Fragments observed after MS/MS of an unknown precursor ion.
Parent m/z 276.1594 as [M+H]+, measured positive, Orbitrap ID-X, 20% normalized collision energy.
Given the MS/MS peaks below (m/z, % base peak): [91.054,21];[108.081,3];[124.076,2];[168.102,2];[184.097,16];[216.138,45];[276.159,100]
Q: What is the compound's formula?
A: C16H21NO3
Q: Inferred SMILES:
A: COC(=O)C12CCCN1CC(OCc1ccccc1)C2
Q: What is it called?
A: Methyl (2R,7aR)-2-(benzyloxy)tetrahydro-1H-pyrrolizine-7a(5H)-carboxylate
